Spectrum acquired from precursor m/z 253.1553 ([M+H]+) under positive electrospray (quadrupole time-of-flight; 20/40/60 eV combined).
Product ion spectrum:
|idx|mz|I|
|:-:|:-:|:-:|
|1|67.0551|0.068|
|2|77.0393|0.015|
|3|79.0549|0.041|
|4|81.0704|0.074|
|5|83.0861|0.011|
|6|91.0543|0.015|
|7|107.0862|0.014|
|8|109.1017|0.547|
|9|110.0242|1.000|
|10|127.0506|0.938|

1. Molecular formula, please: C13H20N2O3
2. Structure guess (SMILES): Cc1conc1C(=O)NC1(CO)CCCC1(C)C
